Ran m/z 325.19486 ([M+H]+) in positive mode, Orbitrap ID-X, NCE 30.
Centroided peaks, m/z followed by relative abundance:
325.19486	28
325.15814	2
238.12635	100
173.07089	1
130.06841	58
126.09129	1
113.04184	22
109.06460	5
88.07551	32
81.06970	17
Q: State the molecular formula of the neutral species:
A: C17H28N2O2S
Q: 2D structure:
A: S1CCC(CNC(=O)C2CC=CCC2)(N2CCOCC2)CC1
